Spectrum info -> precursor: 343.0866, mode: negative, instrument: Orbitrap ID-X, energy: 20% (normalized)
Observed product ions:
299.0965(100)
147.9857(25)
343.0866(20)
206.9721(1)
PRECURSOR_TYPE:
[M-H]-
Candidate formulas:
C16H16N4O3S (-1.3 ppm), C8H18ClFN8O2S (-2.1 ppm), C9H18F5N2O4P (+4.2 ppm); 44 CHNOPSFCl formulas within 5 ppm
Formula:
C16H16N4O3S
What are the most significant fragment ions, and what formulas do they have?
299.0965 C15H15N4OS-; 147.9857 C7H2NOS-
In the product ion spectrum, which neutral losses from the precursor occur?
CO2 (carbon dioxide) to 299.0965
What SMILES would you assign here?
Cn1nccc1CN(C(=O)c1cc2scc(C(=O)O)c2[nH]1)C1CC1
